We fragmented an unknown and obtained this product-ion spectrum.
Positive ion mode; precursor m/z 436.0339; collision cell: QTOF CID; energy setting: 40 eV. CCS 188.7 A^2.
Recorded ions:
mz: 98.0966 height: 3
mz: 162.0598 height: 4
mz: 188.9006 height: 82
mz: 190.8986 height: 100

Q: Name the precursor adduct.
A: [M+H]+
Q: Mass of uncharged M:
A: 435.0286
Q: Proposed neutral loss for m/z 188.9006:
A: C10H21N3O2S
Q: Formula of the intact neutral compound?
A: C15H22BrN3O3S2
Q: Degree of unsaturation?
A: 6
Q: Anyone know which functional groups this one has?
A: amide; sulfonamide; piperazine; thiophene; aryl bromide
Q: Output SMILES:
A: O=C(c1ccc(Br)s1)N1CCN(S(=O)(=O)N2CCCCCC2)CC1
Q: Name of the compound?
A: 1-{[4-(5-bromothiophene-2-carbonyl)piperazin-1-yl]sulfonyl}azepane
